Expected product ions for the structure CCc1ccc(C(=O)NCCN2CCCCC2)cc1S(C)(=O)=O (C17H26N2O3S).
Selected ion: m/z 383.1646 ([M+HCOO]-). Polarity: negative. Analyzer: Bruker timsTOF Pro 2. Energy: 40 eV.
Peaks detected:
337.159  78
305.135  3
183.048  100
168.024  8
155.016  4
151.022  4
120.070  7
120.058  22
78.986  55
63.964  4
CCS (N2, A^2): 195.1
